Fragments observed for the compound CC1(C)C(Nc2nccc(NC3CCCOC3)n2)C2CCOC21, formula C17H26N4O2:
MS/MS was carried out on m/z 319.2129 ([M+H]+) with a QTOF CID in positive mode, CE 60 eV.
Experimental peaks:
mz,intensity
67.055,16
79.054,18
83.049,10
85.065,10
91.055,22
94.040,31
97.065,10
111.067,100
123.067,18
135.067,56
146.072,11
147.067,14
148.075,30
149.082,39
163.099,28
165.114,30
175.099,10
195.124,18
219.125,29
233.139,17
